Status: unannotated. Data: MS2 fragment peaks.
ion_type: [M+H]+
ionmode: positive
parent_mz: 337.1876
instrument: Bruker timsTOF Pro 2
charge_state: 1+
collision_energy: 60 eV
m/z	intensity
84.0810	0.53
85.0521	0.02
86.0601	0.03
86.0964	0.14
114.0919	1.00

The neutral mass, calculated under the [M+H]+ assumption, is 337.1876 - 1.0073 = 336.1803 Da.
There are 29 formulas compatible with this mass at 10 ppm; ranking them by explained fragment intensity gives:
C16H24N4O4 +1.7 ppm, 100%
C17H20N8 -2.3 ppm, 100%
C16H25ClN6 -7.7 ppm, 100%
Explained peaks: C16H24N4O4 ties C17H20N8. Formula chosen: C16H24N4O4 (+1.7 ppm, RDBE 7).
Product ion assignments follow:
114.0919 C6H12NO+, loss of C10H13N3O3
86.0964 C5H12N+, loss of C11H13N3O4
86.0601 C4H8NO+, loss of C12H17N3O3
84.0810 C5H10N+, loss of C11H15N3O4
Fragment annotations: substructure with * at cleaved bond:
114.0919 *C1COCCN1CC
Hit: 3-{3-[(3-cyclopropyl-1,2,4-oxadiazol-5-yl)methoxy]azetidine-1-carbonyl}-4-ethylmorpholine, C16H24N4O4, CCN1CCOCC1C(=O)N1CC(OCc2nc(C3CC3)no2)C1
